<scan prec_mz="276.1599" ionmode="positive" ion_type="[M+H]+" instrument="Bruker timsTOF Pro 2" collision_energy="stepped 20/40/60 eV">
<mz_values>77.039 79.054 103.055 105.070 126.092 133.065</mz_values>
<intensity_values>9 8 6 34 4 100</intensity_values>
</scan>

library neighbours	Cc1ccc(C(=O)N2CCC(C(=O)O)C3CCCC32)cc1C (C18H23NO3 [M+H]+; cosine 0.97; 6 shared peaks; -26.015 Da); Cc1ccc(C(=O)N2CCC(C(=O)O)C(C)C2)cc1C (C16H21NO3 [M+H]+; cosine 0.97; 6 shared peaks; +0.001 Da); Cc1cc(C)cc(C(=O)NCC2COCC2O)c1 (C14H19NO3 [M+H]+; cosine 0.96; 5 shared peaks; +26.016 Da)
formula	C16H21NO3
precursor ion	C16H22NO3+
fragments	133.065 C9H9O+; 105.070 C8H9+; 77.039 C6H5+
rdbe	7
smiles	CCN1CC(COC(=O)c2cccc(C)c2C)CC1=O
